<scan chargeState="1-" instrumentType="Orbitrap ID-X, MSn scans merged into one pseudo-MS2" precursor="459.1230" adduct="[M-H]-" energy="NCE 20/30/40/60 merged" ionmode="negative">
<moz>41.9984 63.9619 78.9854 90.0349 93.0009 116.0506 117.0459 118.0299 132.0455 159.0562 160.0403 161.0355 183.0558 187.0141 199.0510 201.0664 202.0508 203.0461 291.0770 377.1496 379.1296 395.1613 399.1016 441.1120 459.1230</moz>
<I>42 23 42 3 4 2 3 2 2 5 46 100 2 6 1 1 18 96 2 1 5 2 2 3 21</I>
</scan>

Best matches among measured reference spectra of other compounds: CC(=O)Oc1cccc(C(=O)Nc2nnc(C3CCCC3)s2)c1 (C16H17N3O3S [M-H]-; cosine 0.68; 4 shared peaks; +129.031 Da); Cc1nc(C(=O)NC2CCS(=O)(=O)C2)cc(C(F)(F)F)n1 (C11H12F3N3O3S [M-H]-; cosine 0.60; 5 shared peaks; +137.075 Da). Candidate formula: C22H24N2O7S. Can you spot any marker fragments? 41.9984 = cyanate. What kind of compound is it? Isoindoles and derivatives / Isoindolines. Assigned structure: c1(NC(C)=O)cccc2c1C(=O)N(C(CS(C)(=O)=O)c1ccc(OC)c(OCC)c1)C2=O. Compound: Apremilast.
